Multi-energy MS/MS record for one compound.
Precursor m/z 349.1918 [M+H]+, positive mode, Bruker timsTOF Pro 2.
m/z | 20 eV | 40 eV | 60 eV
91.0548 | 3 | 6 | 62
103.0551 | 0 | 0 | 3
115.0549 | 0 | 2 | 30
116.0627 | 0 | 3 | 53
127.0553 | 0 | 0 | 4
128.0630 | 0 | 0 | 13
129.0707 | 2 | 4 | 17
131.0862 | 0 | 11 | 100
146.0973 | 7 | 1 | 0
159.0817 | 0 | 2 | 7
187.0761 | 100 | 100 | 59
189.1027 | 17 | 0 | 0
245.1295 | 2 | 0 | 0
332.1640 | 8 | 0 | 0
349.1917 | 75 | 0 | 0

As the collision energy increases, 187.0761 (C12H11O2+) gives way to 131.0862 (C10H11+) as the dominant ion.
Question: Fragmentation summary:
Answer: 189.1027 C11H13N2O+; 187.0761 C12H11O2+; 131.0862 C10H11+; 129.0707 C10H9+; 128.0630 C10H8+; 116.0627 C9H8+; 115.0549 C9H7+; 91.0548 C7H7+
Question: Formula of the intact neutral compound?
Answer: C22H24N2O2
Question: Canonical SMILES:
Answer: Cc1ccc(C)c2c(C)c(C(=O)N3CC(N)C(c4ccccc4)C3)oc12
